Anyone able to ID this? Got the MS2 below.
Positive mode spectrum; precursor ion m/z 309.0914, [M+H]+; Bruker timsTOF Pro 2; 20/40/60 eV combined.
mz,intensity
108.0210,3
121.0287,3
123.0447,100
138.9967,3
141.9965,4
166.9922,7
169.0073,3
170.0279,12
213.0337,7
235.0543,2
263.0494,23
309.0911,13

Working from [M+H]+: M = 309.0914 - 1.0073 = 308.0841 Da.
Note: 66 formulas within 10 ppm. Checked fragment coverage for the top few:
C11H17FN2O5S -0.3 ppm, 95%
C13H14FN4O2P +0.9 ppm, 98%
C12H10F2N6O2 +2.6 ppm, 90%
C14H16N2O4S +3.4 ppm, 100%
Fragment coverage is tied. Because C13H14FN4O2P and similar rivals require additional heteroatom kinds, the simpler C14H16N2O4S is chosen (+3.4 ppm; RDBE 8).
Explained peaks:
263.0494 C12H11N2O3S+, loss of ethanol (C2H6O)
213.0337 C8H9N2O3S+, loss of C6H8O
170.0279 C7H8NO2S+, loss of C7H9NO2
166.9922 C6H3N2O2S+, loss of C8H14O2
141.9965 C5H4NO2S+, loss of C9H13NO2
123.0447 C7H7O2+, loss of C7H10N2O2S
121.0287 C7H5O2+, loss of C7H12N2O2S
Explained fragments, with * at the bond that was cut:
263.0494 *C(=O)c1csc(CNC(=O)c2ccc(CC)o2)n1
213.0337 *C(=O)NCc1nc(C(=O)OCC)cs1
170.0279 *Cc1nc(C(=O)OCC)cs1
166.9922 *C(=O)NCc1nc(C(*)=O)cs1
The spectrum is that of ethyl 2-{[(5-ethylfuran-2-yl)formamido]methyl}-1,3-thiazole-4-carboxylate, C14H16N2O4S, SMILES CCOC(=O)c1csc(CNC(=O)c2ccc(CC)o2)n1.
